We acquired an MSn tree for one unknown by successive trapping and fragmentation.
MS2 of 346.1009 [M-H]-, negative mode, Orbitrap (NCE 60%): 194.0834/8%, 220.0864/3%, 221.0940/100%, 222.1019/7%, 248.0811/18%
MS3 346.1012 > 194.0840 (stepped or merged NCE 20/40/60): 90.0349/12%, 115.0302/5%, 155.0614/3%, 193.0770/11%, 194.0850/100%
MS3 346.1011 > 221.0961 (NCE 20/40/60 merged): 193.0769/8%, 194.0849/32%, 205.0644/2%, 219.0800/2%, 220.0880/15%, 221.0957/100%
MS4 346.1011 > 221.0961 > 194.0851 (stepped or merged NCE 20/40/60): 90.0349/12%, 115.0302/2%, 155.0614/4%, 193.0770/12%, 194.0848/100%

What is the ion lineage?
C20H16N3OS- -(C7H6NOS)-> C13H10N2-
Formula: C20H17N3OS. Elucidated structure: Cc1ccc2nc(-c3ccc(NC(=O)Cc4cccs4)cc3)[nH]c2c1.
